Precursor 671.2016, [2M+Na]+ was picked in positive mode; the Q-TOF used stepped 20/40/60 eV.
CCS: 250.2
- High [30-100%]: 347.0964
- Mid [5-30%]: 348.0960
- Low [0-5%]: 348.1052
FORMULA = C14H17FN4O2S
